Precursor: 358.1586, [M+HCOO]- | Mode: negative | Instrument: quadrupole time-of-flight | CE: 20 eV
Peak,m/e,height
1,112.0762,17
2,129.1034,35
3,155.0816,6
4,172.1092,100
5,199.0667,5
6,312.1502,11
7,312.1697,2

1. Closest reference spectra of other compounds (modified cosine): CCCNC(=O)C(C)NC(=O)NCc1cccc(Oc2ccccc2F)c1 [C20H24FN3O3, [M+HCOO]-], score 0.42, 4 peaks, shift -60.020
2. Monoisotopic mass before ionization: 313.1602
3. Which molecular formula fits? C15H21F2N3O2
4. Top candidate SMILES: CC(C)NC(=O)CCNC(=O)NCCc1cccc(F)c1F
5. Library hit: 3-({[2-(2,3-difluorophenyl)ethyl]carbamoyl}amino)-N-(propan-2-yl)propanamide
